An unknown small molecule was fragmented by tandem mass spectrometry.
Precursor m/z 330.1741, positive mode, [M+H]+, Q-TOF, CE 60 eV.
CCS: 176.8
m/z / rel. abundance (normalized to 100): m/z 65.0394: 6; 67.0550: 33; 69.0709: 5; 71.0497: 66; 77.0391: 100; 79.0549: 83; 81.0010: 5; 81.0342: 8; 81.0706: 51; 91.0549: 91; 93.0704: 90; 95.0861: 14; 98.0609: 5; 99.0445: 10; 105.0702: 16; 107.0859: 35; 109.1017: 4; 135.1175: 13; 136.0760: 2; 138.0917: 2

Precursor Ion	C16H28NO4S+
Formula	C16H27NO4S
Rdbe	4
Smiles	CS(=O)(=O)C1(C(=O)NCC2CCC3(CCCCC3)O2)CCC1
